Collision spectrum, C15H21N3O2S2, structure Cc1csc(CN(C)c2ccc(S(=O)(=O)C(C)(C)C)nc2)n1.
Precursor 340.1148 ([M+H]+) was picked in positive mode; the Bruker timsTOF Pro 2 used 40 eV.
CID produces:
Ion m/z	Intensity	label
72.003	36
112.022	1000	C5H6NS+
113.030	720	C5H7NS+
114.018	44
266.042	76	C11H12N3OS2+
CCS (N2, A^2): 180.3
